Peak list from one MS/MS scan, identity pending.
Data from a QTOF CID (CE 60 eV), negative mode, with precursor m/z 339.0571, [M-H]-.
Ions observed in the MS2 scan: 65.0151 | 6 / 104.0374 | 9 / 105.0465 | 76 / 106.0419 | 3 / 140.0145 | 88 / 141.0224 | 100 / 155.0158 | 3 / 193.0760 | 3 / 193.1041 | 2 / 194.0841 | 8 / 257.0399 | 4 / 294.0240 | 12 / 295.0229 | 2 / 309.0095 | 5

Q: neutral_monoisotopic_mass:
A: 340.0648
Q: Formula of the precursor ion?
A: C15H16ClN2O3S-
Q: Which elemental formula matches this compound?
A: C15H17ClN2O3S
Q: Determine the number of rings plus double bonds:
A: 8
Q: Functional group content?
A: aniline nitrogen; sulfonamide; benzene ring; pyridine; aryl chloride
Q: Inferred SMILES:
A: CCOCc1cccc(S(=O)(=O)Nc2ccnc(C)c2Cl)c1
